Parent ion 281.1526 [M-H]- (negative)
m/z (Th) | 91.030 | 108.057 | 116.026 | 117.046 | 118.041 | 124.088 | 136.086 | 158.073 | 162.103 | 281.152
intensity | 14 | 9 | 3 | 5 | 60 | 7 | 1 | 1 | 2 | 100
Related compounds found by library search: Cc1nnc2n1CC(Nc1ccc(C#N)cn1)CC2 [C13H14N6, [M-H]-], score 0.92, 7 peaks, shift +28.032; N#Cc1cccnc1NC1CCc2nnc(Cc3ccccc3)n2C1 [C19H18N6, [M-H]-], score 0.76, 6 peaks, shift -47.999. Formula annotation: C15H18N6. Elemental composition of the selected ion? C15H17N6-. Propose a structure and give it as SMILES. CC(C)c1nnc2n1CC(Nc1ccc(C#N)cn1)CC2. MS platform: Bruker timsTOF Pro 2. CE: stepped 20/40/60 eV. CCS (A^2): 172.7.
